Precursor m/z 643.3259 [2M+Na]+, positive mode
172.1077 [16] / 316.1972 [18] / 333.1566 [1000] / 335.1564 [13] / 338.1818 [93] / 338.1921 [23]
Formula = C19H22N2O2
Precursor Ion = C38H44N4NaO4+
Instrument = Bruker timsTOF Pro 2
Collision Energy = 20 eV
Ccs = 248.2
